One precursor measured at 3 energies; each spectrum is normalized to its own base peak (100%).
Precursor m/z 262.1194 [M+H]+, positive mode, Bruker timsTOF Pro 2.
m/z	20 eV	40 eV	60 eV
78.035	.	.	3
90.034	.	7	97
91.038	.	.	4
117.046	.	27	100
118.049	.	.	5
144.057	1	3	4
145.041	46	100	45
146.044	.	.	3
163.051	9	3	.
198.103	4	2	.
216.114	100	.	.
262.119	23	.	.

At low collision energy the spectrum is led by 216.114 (C12H14N3O+); at high energy, 117.046 (C7H5N2+) takes over.
1. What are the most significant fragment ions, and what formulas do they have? 216.114 C12H14N3O+; 145.041 C8H5N2O+; 117.046 C7H5N2+; 90.034 C6H4N+
2. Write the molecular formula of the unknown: C13H15N3O3
3. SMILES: C(C)(C)C(NC(=O)c1cn2ccccc2n1)C(=O)O
4. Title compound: (2R)-2-({imidazo[1,2-a]pyridin-2-yl}formamido)-3-methylbutanoic acid
